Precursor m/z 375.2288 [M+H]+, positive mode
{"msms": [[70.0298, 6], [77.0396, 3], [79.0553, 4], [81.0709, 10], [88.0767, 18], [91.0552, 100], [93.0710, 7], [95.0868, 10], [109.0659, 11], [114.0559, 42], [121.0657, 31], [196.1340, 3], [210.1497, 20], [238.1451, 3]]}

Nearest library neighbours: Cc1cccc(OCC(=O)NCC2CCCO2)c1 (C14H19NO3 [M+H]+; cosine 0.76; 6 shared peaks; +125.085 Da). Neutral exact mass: 374.2206. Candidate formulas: C16H33F3N2O2S (+0.1 ppm), C19H35O5P (-1.8 ppm), C21H30N2O4 (+2.6 ppm), C16H31ClN6O2 (+4.9 ppm); 40 CHNOPSFCl formulas within 10 ppm. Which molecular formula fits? C21H30N2O4. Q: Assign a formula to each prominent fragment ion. 121.0657 C8H9O+, 114.0559 C5H8NO2+, 91.0552 C7H7+. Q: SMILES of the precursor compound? COc1ccccc1CNC(=O)CC1(CC(=O)N2CCOCC2)CCCC1. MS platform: Bruker timsTOF Pro 2. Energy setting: 60 eV. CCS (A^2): 191.9.
